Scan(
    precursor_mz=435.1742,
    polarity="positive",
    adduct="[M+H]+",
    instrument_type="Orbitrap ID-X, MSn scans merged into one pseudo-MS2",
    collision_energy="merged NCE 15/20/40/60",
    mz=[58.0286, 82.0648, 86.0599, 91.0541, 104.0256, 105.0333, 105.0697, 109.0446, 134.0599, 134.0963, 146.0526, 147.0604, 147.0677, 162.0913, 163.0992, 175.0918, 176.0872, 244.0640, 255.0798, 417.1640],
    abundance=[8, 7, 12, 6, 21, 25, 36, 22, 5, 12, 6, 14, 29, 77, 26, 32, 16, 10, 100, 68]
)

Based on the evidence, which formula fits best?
C22H27FN2O4S
Name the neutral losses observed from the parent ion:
H2O (water) to 417.1640
Are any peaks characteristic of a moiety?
109.0446 = fluorobenzyl; 105.0333 = benzoyl
Can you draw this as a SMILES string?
c1ccc(S(=O)(=O)N2CCC(O)(Cc3ccccc3F)CC2)cc1C(=O)N(C)CC
Identify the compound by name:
N-ethyl-3-({4-[(2-fluorophenyl)methyl]-4-hydroxypiperidin-1-yl}sulfonyl)-N-methylbenzamide
